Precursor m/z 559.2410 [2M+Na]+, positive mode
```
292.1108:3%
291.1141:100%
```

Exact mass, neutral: 268.1245
Write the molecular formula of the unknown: C13H20N2O2S
Elemental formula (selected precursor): C26H40N4NaO4S2+
Formula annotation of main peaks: 291.1141 C13H20N2NaO2S+
Which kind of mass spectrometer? Bruker timsTOF Pro 2
Which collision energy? 20/40/60 eV combined
CCS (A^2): 248.1
